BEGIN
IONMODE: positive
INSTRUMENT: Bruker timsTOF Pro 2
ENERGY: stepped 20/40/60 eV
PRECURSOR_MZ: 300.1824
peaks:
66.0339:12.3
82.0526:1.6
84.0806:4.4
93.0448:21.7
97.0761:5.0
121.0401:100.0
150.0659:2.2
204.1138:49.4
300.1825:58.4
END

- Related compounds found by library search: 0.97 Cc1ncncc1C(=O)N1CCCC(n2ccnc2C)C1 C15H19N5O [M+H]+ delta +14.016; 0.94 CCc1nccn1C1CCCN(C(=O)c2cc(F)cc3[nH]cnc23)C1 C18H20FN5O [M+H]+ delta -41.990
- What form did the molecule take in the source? [M+H]+
- Formula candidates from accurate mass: C16H21N5O (+1.7 ppm), C12H26FNO6 (+2.4 ppm), C15H26ClN3O (-4.4 ppm); 17 CHNOPSFCl formulas within 10 ppm
- Formula: C16H21N5O
- Assigned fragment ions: 204.1138 C11H14N3O+; 121.0401 C6H5N2O+; 97.0761 C5H9N2+; 93.0448 C5H5N2+; 84.0806 C5H10N+; 66.0339 C4H4N+
- Which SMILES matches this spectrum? C(C)c1nccn1C1CCCN(C(=O)c2cncnc2C)C1
